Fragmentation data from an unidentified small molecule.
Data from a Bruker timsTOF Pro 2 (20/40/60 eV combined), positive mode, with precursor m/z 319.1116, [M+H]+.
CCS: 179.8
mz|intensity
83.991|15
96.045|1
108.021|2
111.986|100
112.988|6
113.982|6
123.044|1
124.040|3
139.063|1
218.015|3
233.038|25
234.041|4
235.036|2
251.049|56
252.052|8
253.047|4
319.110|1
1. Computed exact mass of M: 318.1038
2. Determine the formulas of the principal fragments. 251.049 C11H11N2O3S+, 233.038 C11H9N2O2S+, 111.986 C4H2NOS+, 83.991 C3H2NS+
3. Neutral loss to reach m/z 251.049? C5H8
4. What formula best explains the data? C16H18N2O3S
5. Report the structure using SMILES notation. COc1ccc(NC(=O)c2cscn2)cc1OC1CCCC1
